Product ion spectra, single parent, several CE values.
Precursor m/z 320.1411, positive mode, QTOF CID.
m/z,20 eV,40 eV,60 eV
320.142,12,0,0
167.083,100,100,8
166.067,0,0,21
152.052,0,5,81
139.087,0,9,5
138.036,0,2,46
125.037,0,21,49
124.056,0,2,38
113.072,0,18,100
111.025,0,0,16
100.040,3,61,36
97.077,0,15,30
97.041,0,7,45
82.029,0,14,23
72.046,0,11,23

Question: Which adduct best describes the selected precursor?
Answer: [M+H]+
Question: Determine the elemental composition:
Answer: C16H18FN3O3
Question: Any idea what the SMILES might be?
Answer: CC(C)c1nnc(CCC(=O)N2CCOc3ccc(F)cc32)o1
Question: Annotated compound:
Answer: 1-(6-fluoro-3,4-dihydro-2H-1,4-benzoxazin-4-yl)-3-[5-(propan-2-yl)-1,3,4-oxadiazol-2-yl]propan-1-one
